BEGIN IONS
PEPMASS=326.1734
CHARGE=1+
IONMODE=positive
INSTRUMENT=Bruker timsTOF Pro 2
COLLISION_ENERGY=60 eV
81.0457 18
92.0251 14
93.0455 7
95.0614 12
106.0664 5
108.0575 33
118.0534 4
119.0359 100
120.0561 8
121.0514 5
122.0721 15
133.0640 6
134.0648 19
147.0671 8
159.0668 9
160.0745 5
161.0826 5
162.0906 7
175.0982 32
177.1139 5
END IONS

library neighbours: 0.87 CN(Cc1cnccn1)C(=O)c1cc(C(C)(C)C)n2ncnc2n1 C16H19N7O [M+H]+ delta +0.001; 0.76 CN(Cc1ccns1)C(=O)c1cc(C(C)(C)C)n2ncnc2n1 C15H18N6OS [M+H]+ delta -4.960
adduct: [M+H]+
neutral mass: 325.1651
formula: C16H19N7O
fragments: 175.0982 C9H11N4+; 119.0359 C5H3N4+; 108.0575 C5H6N3+
groups: amide; pyrimidine
smiles: CN(Cc1ncccn1)C(=O)c1cc(C(C)(C)C)n2ncnc2n1
